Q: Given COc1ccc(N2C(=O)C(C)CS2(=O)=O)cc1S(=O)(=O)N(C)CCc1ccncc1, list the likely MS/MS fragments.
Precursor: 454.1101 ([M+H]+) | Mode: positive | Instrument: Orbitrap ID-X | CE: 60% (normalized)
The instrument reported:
strong (>30%): 69.0333
medium (5-30%): 90.0336 106.0649 134.0598 138.0007 140.0163 148.0391 160.0755 162.0912 168.0113 252.0434 254.0479
